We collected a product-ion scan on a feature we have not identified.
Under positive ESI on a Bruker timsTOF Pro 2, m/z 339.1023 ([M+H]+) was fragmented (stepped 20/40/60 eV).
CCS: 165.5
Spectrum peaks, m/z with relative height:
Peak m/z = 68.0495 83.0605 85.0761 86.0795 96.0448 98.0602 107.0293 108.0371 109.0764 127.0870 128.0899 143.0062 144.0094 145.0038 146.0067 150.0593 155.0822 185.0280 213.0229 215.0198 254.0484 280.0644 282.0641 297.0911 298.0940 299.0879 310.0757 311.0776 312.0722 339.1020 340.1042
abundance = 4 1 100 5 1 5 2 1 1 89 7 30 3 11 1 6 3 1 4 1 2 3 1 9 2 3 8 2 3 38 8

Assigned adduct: [M+H]+. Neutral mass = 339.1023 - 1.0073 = 338.0950 Da.
Elemental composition C15H16ClFN4O2 (+1.3 ppm, RDBE 9), picked from 92 formulas within 10 ppm.
Diagnostic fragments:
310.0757 C14H14ClFN3O2+, loss of CH3N
297.0911 C13H15ClFN4O+, loss of ketene (C2H2O)
150.0593 C8H7FN2+, loss of C7H10ClN2O2
143.0062 C7H5ClF+, loss of C8H12N4O2
127.0870 C6H11N2O+, loss of C9H6ClFN2O
98.0602 C5H8NO+, loss of C10H9ClFN3O
85.0761 C4H9N2+, loss of C11H8ClFN2O2
Record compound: 1-(3-amino-3-{3-[(3-chloro-2-fluorophenyl)methyl]-1,2,4-oxadiazol-5-yl}pyrrolidin-1-yl)ethan-1-one [C15H16ClFN4O2] CC(=O)N1CCC(N)(c2nc(Cc3cccc(Cl)c3F)no2)C1
